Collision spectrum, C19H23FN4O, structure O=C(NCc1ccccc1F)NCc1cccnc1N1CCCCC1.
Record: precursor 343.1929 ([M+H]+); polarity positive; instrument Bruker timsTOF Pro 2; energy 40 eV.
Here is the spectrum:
BIG PEAKS [30-100%]: [147.0920 [C9H11N2+] / 163.1234 [C10H15N2+] / 175.1235]
MID-SIZE PEAKS [5-30%]: [84.0809 [C5H10N+] / 112.0759 / 121.0759 [C7H9N2+] / 161.1076 [C10H13N2+] / 185.1079 / 218.1288 [C12H16N3O+]]
SMALL PEAKS [0-5%]: [92.0497 [C6H6N+] / 107.0606 [C6H7N2+] / 140.0709]
